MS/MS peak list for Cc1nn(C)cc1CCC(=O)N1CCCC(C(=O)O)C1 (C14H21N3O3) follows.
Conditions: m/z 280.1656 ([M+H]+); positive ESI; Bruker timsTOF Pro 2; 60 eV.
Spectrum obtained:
peakList = {68.0500: (17, "C4H6N+"), 82.0660: (4, "C5H8N+"), 84.0811: (14, "C5H10N+"), 109.0769: (100, "C6H9N2+"), 123.0928: (3, "C7H11N2+")}
